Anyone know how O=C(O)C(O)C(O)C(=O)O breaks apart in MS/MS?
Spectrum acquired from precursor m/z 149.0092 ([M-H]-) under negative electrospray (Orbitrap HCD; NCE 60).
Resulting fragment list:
MZ	RelativeIntensity	ion
41.0028	68	C2HO-
43.0185	93	C2H3O-
44.9977	50	CHO2-
59.0134	36	C2H3O2-
72.9926	100	C2HO3-
